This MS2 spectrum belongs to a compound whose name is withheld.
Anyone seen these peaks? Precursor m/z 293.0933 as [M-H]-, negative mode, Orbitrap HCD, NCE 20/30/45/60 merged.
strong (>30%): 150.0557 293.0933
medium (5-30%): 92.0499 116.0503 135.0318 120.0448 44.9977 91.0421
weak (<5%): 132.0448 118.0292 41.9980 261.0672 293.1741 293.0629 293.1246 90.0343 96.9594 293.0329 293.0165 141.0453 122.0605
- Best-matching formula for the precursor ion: C17H13N2O3-
- Fragment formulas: 150.0557 C8H8NO2-; 135.0318 C7H5NO2-; 132.0448 C8H6NO-; 120.0448 C7H6NO-; 116.0503 C8H6N-; 92.0499 C6H6N-; 91.0421 C6H5N-; 44.9977 CHO2-
- Give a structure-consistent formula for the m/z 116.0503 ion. C8H6N-
- Give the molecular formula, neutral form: C17H14N2O3
- Can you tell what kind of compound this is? Benzenoids > Benzene and substituted derivatives
- Moieties: ester, amide, methoxy, benzene ring, indole
- Which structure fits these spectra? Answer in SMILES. COC(=O)c1ccccc1NC(=O)c1c[nH]c2ccccc12
- Any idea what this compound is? Cephalandole B
